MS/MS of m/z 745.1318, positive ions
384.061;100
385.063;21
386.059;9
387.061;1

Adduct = [2M+Na]+
Formula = C14H14F3N3O3S
Instrument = Bruker timsTOF Pro 2
Collision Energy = 20/40/60 eV combined
Ccs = 243.8
